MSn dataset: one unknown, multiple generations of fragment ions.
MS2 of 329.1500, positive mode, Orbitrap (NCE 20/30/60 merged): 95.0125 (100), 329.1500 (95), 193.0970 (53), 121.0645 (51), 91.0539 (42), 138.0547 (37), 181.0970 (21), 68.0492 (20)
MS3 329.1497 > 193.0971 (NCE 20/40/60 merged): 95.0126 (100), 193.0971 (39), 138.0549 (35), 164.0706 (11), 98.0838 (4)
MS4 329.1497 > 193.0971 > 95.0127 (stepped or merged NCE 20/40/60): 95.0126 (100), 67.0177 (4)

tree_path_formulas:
C18H21N2O4+ -(C8H8O2)-> C10H13N2O2+ -(C5H10N2)-> C5H3O2+
1. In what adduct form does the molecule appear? [M+H]+
2. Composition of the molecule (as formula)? C18H20N2O4
3. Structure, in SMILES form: Cc1ccccc1OCC(=O)N1CCN(C(=O)c2ccco2)CC1
